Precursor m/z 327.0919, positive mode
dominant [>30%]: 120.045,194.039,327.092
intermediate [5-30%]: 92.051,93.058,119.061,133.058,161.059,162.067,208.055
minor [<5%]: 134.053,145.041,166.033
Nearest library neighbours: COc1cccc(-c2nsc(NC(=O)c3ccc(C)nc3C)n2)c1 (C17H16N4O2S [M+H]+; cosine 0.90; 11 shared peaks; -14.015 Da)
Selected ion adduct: [M+H]+
Monoisotopic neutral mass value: 326.0837
Elemental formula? C16H14N4O2S
Precursor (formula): C16H15N4O2S+
Main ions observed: 120.045 C7H6NO+; 93.058 C6H7N+; 92.051 C6H6N+
Top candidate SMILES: COc1cccc(-c2nsc(NC(=O)c3cccnc3C)n2)c1
Which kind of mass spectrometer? Bruker timsTOF Pro 2
CE: stepped 20/40/60 eV
Collision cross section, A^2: 182.8
